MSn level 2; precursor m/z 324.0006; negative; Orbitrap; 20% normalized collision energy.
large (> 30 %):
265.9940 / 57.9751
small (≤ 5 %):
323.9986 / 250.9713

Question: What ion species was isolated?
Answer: [M-H]-
Question: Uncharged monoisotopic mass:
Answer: 325.0079
Question: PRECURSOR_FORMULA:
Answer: C13H10NO5S2-
Question: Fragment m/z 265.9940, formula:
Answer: C11H8NO3S2-
Question: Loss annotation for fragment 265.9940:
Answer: C2H2O2
Question: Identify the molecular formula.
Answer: C13H11NO5S2
Question: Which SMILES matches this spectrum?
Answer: COc1cc(C=C2SC(=S)NC2=O)ccc1OCC(=O)O
Question: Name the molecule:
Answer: IMR-1A
